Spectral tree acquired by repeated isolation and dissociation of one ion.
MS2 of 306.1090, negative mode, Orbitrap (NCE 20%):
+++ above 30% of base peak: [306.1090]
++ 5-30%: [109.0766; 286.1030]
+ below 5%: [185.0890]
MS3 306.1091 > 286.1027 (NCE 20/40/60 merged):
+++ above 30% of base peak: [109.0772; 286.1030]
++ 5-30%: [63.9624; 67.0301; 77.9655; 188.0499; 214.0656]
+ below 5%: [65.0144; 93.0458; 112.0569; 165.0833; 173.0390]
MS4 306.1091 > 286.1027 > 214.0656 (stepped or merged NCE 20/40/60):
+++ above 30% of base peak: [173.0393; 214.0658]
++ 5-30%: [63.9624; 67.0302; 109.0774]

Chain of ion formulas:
C12H18F2N3O2S- -(FH)-> C12H17FN3O2S- -(C4H5F)-> C8H12N3O2S-
1. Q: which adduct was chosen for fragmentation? [M-H]-
2. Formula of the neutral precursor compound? C12H19F2N3O2S
3. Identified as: N-(4,4-difluorocyclohexyl)-1-(propan-2-yl)-1H-pyrazole-4-sulfonamide
4. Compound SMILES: CC(C)n1cc(S(=O)(=O)NC2CCC(F)(F)CC2)cn1
